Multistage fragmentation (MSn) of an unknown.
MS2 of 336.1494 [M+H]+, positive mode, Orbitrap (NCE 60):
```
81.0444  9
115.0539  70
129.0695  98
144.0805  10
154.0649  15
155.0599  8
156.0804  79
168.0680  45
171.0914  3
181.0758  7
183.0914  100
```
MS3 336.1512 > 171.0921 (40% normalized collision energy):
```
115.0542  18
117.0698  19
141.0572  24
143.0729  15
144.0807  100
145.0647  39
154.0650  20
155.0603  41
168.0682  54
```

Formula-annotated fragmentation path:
C20H19FN3O+ -(C9H8FNO)-> C11H11N2+
Q: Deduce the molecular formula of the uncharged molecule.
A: C20H18FN3O
Q: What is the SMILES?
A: O=C(Cc1ccccc1F)N1CCc2[nH]cnc2C1c1ccccc1
Q: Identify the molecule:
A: 2-(2-FLUOROPHENYL)-1-{4-PHENYL-1H,4H,5H,6H,7H-IMIDAZO[4,5-C]PYRIDIN-5-YL}ETHAN-1-ONE
